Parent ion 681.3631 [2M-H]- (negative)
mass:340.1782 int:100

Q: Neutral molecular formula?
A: C18H23N5O2
Q: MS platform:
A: Bruker timsTOF Pro 2
Q: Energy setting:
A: 20 eV
Q: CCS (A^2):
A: 252.7
